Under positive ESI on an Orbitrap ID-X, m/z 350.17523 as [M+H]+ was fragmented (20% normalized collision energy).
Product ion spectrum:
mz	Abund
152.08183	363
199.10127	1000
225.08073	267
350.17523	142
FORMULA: C15H23N7OS
FRAGMENTS: 225.08073 C9H13N4OS+, 199.10127 C8H15N4S+, 152.08183 C7H10N3O+
SMILES: CCc1nsc(N2CCN(C(=O)Nc3cn(C)nc3CC)CC2)n1
